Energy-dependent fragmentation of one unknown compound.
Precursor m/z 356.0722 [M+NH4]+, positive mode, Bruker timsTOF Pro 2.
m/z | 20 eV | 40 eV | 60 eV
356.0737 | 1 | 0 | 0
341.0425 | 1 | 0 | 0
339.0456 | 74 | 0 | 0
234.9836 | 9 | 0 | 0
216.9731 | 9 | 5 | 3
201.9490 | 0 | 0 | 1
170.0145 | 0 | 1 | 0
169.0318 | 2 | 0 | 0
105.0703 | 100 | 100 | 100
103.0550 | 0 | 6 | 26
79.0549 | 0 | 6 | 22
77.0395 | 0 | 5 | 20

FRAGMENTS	339.0456 C16H16ClO4S+, 105.0703 C8H9+, 103.0550 C8H7+, 79.0549 C6H7+, 77.0395 C6H5+
FORMULA	C16H15ClO4S
SMILES	O=S(=O)(CCc1ccccc1)c1cc2c(cc1Cl)OCCO2
NAME	6-chloro-7-(2-phenylethanesulfonyl)-2,3-dihydro-1,4-benzodioxine
